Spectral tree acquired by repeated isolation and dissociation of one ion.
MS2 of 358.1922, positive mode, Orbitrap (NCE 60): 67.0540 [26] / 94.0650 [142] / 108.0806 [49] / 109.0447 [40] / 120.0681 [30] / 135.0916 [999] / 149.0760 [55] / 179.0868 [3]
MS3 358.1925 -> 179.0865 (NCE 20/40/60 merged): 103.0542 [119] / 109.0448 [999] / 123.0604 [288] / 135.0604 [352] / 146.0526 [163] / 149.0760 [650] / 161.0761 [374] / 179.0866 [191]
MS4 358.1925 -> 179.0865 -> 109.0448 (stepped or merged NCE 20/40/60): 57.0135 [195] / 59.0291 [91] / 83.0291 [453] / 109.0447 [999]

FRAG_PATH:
C20H25FN3O2+ -(C9H13N3O)-> C11H12FO+ -(C4H6O)-> C7H6F+
In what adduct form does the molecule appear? [M+H]+
Provide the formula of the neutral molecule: C20H24FN3O2
Structure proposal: Cn1cc2c(n1)CCCC2NC(=O)C1(c2cccc(F)c2)CCOCC1
What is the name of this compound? 4-(3-fluorophenyl)-N-(2-methyl-4,5,6,7-tetrahydro-2H-indazol-4-yl)oxane-4-carboxamide
